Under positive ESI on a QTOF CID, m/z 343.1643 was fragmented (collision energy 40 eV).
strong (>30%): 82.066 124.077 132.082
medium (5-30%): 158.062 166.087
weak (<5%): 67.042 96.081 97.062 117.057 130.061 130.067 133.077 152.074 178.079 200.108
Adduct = [M+H]+
Neutral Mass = 342.1580
Precursor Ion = C19H23N2O4+
Fragments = 166.087 C9H12NO2+, 158.062 C10H8NO+, 132.082 C9H10N+, 124.077 C7H10NO+, 82.066 C5H8N+
Formula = C19H22N2O4
Rdbe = 10
Groups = carboxylic acid, amide, benzene ring
Smiles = OC(=O)C1CCN(C(=O)CC(C)c2c(C)noc2C)c2ccccc21
